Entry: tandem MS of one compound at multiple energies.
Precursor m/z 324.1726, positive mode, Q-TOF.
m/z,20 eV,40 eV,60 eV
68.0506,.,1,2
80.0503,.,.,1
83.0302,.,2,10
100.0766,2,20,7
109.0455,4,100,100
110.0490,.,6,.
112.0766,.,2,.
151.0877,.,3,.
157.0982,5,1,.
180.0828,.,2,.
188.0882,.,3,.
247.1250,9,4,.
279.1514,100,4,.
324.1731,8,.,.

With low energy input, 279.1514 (C15H20FN2O2+) is the prominent product ion; with high energy input, 109.0455 (C7H6F+) is.
Q: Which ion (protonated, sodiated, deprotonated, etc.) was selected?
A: [M+H]+
Q: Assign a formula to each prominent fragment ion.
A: 279.1514 C15H20FN2O2+; 109.0455 C7H6F+; 100.0766 C5H10NO+
Q: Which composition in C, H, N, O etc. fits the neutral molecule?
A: C16H22FN3O3
Q: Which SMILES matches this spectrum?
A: COC1CC(C(N)=O)N(CC(=O)N(C)Cc2ccc(F)cc2)C1
